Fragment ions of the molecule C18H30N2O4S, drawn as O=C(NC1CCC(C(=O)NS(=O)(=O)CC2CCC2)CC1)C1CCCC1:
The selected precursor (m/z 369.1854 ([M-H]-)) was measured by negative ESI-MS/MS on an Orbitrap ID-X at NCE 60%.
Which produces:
41.9981 100 CNO-
61.9701 2 NOS-
63.9620 5 O2S-
78.9729 12 HNO2S-
79.9808 22 H2NO2S-
112.0765 5 C6H10NO-
120.0123 2 C3H6NO2S-
148.0436 53 C5H10NO2S-
219.1505 18 C13H19N2O-
237.1613 2 C13H21N2O2-
